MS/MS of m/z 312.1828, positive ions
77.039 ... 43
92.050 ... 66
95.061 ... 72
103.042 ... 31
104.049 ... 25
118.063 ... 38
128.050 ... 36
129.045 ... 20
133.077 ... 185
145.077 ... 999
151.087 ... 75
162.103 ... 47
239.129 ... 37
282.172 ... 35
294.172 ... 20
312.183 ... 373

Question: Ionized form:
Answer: [M+H]+
Question: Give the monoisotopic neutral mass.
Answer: 311.1746
Question: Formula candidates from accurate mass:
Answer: C17H21N5O (+2.9 ppm), C16H26ClN3O (-2.9 ppm), C13H26FNO6 (+3.6 ppm), C9H25N7O3S (+5.0 ppm), C11H26ClN5O3 (+10.0 ppm); 20 CHNOPSFCl formulas within 10 ppm
Question: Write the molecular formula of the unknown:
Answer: C17H21N5O
Question: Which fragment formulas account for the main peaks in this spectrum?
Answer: 151.087 C8H11N2O+; 145.077 C9H9N2+; 133.077 C8H9N2+
Question: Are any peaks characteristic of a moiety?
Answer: 77.039 = phenyl
Question: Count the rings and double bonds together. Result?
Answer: 10
Question: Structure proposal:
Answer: c1cnn(C)c1C1OCCC1NCc1nc2ccccc2n1C
Question: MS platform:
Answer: Bruker timsTOF Pro 2
Question: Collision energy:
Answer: stepped 20/40/60 eV
Question: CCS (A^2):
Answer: 168.0
